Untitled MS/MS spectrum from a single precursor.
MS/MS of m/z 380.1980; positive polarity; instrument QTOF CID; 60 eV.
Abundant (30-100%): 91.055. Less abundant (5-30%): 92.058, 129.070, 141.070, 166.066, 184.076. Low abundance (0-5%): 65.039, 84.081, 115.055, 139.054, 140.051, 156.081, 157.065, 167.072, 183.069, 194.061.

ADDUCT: [M+H]+
NEUTRAL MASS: 379.1896
PRECURSOR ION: C22H26N3O3+
DIAGNOSTIC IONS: 91.055 = benzyl/tropylium; 84.081 = tetrahydropyridinium (piperidine type)
FORMULA: C22H25N3O3
RDBE: 12
NAME: 1-{1-[2-(benzyloxy)pyridine-4-carbonyl]piperidin-3-yl}pyrrolidin-2-one
SMILES: O=C(c1ccnc(OCc2ccccc2)c1)N1CCCC(N2CCCC2=O)C1
